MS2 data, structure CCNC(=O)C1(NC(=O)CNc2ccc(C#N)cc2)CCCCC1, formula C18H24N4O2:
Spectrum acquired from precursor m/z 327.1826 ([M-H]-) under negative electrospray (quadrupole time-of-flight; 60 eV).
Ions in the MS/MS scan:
|m/z|I|assignment|
|---|---|---|
|169.1343|18|C9H17N2O-|
|155.0498|3||
|152.1081|6|C9H14NO-|
|142.0893|3||
|117.0461|30|C7H5N2-|
|115.0301|6|C7H3N2-|
|102.0354|100|C7H4N-|
